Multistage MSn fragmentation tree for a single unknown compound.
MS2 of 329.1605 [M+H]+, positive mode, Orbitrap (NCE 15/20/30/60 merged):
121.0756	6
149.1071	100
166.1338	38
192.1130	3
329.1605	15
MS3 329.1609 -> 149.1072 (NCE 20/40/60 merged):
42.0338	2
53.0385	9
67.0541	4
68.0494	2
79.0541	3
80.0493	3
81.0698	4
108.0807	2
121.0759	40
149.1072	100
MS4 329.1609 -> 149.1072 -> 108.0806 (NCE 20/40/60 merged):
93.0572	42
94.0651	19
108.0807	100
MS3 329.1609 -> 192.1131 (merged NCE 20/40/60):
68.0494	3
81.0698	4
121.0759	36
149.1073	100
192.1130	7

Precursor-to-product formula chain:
C17H21N4O3+ -(C8H8N2O3)-> C9H13N2+ -(C2H3N)-> C7H10N+
C17H21N4O3+ -(C7H7NO2)-> C10H14N3O+
Best-fit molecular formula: C17H20N4O3. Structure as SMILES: Cn1nc(CNC(=O)Nc2ccc3c(c2)OCO3)c2c1CCCC2.
